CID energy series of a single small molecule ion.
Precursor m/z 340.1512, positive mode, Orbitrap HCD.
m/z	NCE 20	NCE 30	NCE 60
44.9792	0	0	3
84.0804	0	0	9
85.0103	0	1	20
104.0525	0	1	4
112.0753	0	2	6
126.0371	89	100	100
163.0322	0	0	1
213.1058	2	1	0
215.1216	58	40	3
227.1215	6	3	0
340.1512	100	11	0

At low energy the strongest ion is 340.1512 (C16H26N3OS2+), but at high energy 126.0371 (C6H8NS+) outgrows it.
{"adduct": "[M+H]+", "fragments": "215.1216 C10H19N2OS+, 126.0371 C6H8NS+, 85.0103 C4H5S+", "formula": "C16H25N3OS2", "smiles": "Cc1nc(C)c(CN2CCCC(C(=O)N3CCSCC3)C2)s1"}
